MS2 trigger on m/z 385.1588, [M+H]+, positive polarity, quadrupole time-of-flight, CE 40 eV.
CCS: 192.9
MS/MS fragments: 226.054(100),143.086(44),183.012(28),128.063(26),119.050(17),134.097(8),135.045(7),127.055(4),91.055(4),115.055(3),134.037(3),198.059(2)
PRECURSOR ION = C21H25N2O3S+
FORMULA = C21H24N2O3S
SMILES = N(CC)S(=O)(=O)c1ccc(C)c(C(=O)N2CC3CCC2c2ccccc23)c1
